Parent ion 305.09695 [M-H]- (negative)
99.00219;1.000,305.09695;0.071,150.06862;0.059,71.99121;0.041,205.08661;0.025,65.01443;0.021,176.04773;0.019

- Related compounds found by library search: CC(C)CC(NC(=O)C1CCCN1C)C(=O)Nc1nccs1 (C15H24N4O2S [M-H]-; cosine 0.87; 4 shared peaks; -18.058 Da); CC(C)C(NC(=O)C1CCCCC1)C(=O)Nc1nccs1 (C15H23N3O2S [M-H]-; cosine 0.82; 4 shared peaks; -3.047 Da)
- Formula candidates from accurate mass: C10H21F2O6P (-0.5 ppm), C11H21ClF2O5 (-1.1 ppm), C15H18N2O3S (+1.3 ppm), C20H15FO2 (-4.5 ppm), C11H17F2N4O2P (-4.9 ppm); 28 CHNOPSFCl formulas within 5 ppm
- Molecular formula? C15H18N2O3S
- Interpreted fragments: 150.06862 C9H10O2-, 99.00219 C3H3N2S-
- What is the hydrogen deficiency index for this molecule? 8
- What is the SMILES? CCOc1ccc(CC(=O)Nc2nccs2)cc1OCC
- Instrument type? Orbitrap ID-X
- CE: NCE 30%
